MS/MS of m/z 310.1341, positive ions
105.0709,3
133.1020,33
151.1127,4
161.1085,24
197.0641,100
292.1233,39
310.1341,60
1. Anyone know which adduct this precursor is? [M+H]+
2. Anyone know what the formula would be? C13H19N5O2S
3. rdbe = 7
4. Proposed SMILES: Cn1nnc(CNS(=O)(=O)c2ccc(C(C)(C)C)cc2)n1
5. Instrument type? Bruker timsTOF Pro 2
6. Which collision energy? 20 eV
7. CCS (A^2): 177.3
